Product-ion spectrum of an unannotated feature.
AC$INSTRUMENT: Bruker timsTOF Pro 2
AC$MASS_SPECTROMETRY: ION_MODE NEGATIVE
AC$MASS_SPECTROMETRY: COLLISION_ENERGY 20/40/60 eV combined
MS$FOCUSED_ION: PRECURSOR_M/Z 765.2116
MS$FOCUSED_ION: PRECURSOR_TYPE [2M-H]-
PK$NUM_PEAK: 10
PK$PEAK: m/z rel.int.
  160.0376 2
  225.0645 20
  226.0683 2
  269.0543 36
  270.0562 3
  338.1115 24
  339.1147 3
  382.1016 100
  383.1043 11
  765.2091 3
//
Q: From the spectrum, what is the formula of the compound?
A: C17H16F3N3O4
Q: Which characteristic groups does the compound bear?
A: carboxylic acid, amide, benzene ring, morpholine, pyrazole, trifluoromethyl
Q: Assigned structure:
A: Cc1c(C(=O)N2CCOCC2C(=O)O)cnn1-c1cccc(C(F)(F)F)c1
